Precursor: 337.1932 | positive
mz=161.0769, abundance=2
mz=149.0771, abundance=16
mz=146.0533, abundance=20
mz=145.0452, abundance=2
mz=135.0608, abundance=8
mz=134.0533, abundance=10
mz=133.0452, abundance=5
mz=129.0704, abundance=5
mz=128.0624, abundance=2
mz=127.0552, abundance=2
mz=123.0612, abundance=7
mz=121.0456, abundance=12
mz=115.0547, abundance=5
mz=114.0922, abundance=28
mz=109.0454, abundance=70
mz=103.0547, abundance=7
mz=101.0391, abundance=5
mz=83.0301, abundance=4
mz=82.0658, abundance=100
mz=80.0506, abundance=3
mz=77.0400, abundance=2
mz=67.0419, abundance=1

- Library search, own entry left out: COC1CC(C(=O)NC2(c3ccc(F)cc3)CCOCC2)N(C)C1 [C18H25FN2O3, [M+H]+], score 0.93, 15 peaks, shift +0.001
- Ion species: [M+H]+
- Mass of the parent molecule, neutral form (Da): 336.1849
- Formula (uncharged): C18H25FN2O3
- Fragment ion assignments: 149.0771 C10H10F+, 146.0533 C10H7F+, 114.0922 C6H12NO+, 109.0454 C7H6F+, 82.0658 C5H8N+
- m/z 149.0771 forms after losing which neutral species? C8H16N2O3
- Which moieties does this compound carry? amide, methoxy, tertiary amine, benzene ring, pyrrolidine, aryl fluoride
- In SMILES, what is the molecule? COC1CC(C(=O)NC2(c3cccc(F)c3)CCOCC2)N(C)C1
- Instrument: Bruker timsTOF Pro 2
- Which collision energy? 60 eV
- CCS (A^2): 178.9
